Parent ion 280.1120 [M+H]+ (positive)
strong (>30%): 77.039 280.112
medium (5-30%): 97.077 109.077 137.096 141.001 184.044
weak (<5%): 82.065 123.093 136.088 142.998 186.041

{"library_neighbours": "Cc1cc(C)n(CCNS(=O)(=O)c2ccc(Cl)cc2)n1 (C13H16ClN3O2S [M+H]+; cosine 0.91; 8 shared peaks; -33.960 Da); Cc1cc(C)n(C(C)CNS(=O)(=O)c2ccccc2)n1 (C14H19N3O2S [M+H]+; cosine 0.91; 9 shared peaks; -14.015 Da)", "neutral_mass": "279.1041", "candidate_formulas": "C13H17N3O2S (+2.1 ppm), C8H17F4N3OS (+6.7 ppm), C14H18NO3P (+8.2 ppm); 23 CHNOPSFCl formulas within 10 ppm", "formula": "C13H17N3O2S", "fragments": "184.044 C8H10NO2S+; 97.077 C5H9N2+; 77.039 C6H5+", "diagnostic_ions": "77.039 = phenyl", "smiles": "Cc1cc(C)n(CCNS(=O)(=O)c2ccccc2)n1", "name": "N-[2-(3,5-dimethyl-1H-pyrazol-1-yl)ethyl]benzenesulfonamide", "instrument": "Bruker timsTOF Pro 2", "collision_energy": "20/40/60 eV combined", "ccs": "158.9"}
